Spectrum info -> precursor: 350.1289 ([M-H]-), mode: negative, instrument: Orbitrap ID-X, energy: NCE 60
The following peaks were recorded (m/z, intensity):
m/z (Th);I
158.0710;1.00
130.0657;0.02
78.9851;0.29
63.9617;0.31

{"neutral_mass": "351.1365", "precursor_ion": "C15H20N5O3S-", "formula": "C15H21N5O3S", "rdbe": "8", "groups": "amide, sulfonamide, pyridine, pyrazole", "smiles": "Cc1cc(-c2ccncc2)nn1CCNC(=O)CN(C)S(C)(=O)=O"}
